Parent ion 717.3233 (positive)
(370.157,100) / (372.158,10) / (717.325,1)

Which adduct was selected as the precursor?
[2M+Na]+
exact_mass_neutral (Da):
347.1667
Give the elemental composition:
C18H25N3O2S
MS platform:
Bruker timsTOF Pro 2
Collision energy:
20 eV
CCS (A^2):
257.4
